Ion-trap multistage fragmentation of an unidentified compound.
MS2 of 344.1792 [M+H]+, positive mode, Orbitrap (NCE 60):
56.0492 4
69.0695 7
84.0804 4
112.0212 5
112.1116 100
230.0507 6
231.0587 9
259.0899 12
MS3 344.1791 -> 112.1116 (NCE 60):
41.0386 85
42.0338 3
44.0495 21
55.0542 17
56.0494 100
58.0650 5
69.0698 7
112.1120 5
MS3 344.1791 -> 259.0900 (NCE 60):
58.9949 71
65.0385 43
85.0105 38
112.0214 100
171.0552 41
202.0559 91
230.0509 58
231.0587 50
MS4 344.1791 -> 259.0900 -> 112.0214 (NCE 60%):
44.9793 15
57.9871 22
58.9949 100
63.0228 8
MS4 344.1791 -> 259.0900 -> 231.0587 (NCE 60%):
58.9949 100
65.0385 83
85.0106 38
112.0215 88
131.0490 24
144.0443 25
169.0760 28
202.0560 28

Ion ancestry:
C19H26N3OS+ -(C12H12N2OS)-> C7H14N+
C19H26N3OS+ -(C5H11N)-> C14H15N2OS+ -(C2H4)-> C12H11N2OS+
FORMULA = C19H25N3OS
SMILES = CCOc1ccc(-c2ccc(SCCN3CCCCC3)nn2)cc1
